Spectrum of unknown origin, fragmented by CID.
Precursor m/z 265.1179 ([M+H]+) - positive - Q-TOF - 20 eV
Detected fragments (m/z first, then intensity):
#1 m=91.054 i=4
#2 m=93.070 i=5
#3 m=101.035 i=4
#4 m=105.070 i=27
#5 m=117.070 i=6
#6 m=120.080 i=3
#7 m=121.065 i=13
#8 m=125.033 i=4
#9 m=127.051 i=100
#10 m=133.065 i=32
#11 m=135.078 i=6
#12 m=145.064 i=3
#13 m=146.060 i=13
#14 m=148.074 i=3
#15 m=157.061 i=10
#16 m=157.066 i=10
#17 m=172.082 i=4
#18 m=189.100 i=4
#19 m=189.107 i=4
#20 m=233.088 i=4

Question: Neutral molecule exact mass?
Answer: 264.1110
Question: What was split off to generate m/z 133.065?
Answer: C4H8N2O3
Question: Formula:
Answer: C13H16N2O4
Question: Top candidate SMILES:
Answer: COCc1nn(CCOc2ccccc2C)c(=O)o1
